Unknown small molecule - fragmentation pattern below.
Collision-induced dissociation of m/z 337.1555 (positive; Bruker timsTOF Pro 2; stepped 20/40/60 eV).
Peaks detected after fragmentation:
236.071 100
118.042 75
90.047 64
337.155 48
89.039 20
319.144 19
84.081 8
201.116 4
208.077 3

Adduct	[M+H]+
Formula	C20H20N2O3
Groups	amide; alcohol; nitrile; benzene ring; piperidine
Name	3-{[3-(3-hydroxypiperidine-1-carbonyl)phenyl]methoxy}benzonitrile
Smiles	N#Cc1cccc(OCc2cccc(C(=O)N3CCCC(O)C3)c2)c1
